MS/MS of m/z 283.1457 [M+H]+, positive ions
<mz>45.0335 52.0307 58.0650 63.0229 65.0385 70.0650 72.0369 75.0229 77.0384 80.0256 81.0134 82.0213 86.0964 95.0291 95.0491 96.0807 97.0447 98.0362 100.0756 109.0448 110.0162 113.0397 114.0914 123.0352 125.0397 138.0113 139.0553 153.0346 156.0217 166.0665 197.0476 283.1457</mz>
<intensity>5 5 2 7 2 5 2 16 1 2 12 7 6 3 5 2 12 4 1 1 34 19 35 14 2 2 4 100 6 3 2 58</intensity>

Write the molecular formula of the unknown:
C14H19FN2O3
Annotated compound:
5-fluoro-2-methoxy-N-[(4-methylmorpholin-2-yl)methyl]benzamide
Please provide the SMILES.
COc1ccc(F)cc1C(=O)NCC1CN(C)CCO1
Which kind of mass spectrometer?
Orbitrap ID-X, MSn scans merged into one pseudo-MS2
CE:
stepped or merged NCE 20/30/40/60
